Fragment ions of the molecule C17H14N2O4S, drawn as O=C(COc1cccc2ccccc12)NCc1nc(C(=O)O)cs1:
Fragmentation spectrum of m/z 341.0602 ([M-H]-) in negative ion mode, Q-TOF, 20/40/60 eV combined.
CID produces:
m/z (Th)  RA
111.003  3
113.018  41
143.051  100
153.013  11
297.071  50
CCS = 181.6
